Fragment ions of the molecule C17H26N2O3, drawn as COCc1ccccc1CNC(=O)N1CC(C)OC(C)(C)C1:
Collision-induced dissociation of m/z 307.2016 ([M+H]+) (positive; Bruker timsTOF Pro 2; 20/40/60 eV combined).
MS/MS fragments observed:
{73.065, 22}, {77.039, 4}, {84.045, 12}, {91.055, 4}, {98.060, 3}, {105.070, 30}, {112.113, 9}, {118.065, 4}, {120.081, 4}, {130.123, 16}, {146.060, 9}, {156.102, 67}, {275.176, 100}, {307.202, 9}
CCS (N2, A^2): 175.2
